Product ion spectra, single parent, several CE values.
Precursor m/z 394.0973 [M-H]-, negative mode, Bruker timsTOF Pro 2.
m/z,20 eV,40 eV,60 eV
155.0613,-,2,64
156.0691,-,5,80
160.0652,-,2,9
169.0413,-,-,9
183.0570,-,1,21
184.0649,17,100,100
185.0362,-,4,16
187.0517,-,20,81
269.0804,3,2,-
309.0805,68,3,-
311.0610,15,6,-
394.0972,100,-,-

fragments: 311.0610 C17H12ClN2O2-; 187.0517 C10H7N2O2-; 185.0362 C10H5N2O2-; 183.0570 C11H7N2O-; 156.0691 C10H8N2-; 155.0613 C10H7N2-
formula: C21H18ClN3O3
smiles: Cc1cc(C(=O)Nc2ccc3c(c2)CCC(=O)N3Cc2ccc(Cl)cc2)on1
